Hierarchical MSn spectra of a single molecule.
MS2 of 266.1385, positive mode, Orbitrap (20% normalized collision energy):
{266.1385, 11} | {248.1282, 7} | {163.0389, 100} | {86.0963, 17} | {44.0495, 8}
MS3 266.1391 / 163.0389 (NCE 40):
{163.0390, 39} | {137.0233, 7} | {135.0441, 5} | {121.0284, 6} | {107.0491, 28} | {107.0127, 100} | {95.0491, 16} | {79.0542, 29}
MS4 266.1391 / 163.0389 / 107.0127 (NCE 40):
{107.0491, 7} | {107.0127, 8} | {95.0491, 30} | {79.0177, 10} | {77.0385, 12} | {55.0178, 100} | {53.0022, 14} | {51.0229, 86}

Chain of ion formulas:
C14H20NO4+, minus C5H13NO gives C9H7O3+, minus C3H4O gives C6H3O2+
Adduct	[M+H]+
Formula	C14H19NO4
Smiles	CC(O)CCN(C)C(=O)c1cccc2c1OCCO2
